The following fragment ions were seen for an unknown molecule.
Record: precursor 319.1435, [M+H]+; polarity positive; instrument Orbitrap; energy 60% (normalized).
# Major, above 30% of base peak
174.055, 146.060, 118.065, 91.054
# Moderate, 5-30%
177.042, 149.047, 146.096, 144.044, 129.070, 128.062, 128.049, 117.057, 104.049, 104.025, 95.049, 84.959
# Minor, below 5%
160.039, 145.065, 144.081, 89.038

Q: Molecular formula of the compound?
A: C20H18N2O2
Q: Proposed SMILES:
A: COc1c(C(=O)N2CC=C(c3ccccc3)C2)[nH]c2ccccc12
